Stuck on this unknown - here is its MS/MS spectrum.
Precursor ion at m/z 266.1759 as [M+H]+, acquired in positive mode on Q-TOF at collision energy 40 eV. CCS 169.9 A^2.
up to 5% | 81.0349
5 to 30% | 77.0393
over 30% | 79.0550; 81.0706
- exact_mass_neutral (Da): 265.1678
- PRECURSOR_FORMULA: C15H24NO3+
- Main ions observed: 81.0706 C6H9+; 81.0349 C5H5O+; 79.0550 C6H7+; 77.0393 C6H5+
- Note: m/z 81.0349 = C5H5O+
- Going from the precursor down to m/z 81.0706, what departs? C9H15NO3
- what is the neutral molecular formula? C15H23NO3
- Determine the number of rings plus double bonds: 5
- Does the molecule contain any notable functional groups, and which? amide; furan
- Give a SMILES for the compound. CC(C)OC1CC(NC(=O)Cc2ccoc2)C1(C)C
